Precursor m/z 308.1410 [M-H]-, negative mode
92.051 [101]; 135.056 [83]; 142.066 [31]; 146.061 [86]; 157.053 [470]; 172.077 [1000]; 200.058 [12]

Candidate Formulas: C18H19N3O2 (+1.8 ppm), C15H20FN3O3 (-1.9 ppm), C10H20F5N3O2 (+2.3 ppm), C11H24N3O5P (+9.4 ppm); 27 CHNOPSFCl formulas within 10 ppm
Formula: C18H19N3O2
Smiles: Cc1ccc(C(=O)NC(C)c2ccc3c(c2)CC(=O)N3C)cn1
Instrument: Bruker timsTOF Pro 2
Collision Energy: 40 eV
Ccs: 186.3
